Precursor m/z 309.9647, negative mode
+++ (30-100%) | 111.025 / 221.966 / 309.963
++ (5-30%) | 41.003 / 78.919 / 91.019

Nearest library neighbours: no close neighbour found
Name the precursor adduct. [M-H]-
Which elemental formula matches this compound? C11H10BrN3OS
Ion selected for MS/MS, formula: C11H9BrN3OS-
Which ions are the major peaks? 221.966 C8H5BrN3-; 78.919 Br-; 41.003 C2HO-
The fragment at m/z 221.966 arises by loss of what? C3H4OS
Which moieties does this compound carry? thioether, benzene ring, aryl bromide
Elucidated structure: c1ccc(Br)cc1C=NNC1=NC(=O)C(C)S1
Which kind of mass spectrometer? Orbitrap ID-X, MSn scans merged into one pseudo-MS2
Collision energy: NCE 20/30/40/60 merged
